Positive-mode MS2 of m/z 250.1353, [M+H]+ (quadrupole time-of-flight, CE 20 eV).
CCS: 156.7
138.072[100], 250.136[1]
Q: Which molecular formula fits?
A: C13H16FN3O
Q: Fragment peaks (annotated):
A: 138.072 C8H9FN+
Q: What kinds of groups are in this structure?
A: aniline nitrogen, benzene ring, aryl fluoride
Q: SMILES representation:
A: CC(C)c1nnc(CN(C)c2ccccc2F)o1
